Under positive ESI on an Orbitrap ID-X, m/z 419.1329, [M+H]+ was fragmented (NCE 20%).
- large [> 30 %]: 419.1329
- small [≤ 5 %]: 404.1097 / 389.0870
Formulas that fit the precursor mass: C13H25F2N4O5PS (+1.2 ppm), C16H27N4O3PS2 (-1.4 ppm), C21H22O9 (-1.8 ppm), C15H28Cl2N2O7 (-4.1 ppm); 109 CHNOPSFCl formulas within 5 ppm. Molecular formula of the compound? C21H22O9. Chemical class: Flavonoids. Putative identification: Gardenin A. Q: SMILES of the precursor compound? COc1cc(-c2cc(=O)c3c(O)c(OC)c(OC)c(OC)c3o2)cc(OC)c1OC.
